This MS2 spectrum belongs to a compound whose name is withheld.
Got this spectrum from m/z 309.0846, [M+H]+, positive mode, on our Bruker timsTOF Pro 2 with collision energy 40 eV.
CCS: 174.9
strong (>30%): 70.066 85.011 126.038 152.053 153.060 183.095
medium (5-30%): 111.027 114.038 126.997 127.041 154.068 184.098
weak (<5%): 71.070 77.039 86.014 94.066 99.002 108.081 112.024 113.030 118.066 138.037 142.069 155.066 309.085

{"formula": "C13H16N4OS2", "rdbe": "8", "smiles": "s1c(C)nc2c1C(N(C)C(=O)Nc1cnsc1)CCC2"}
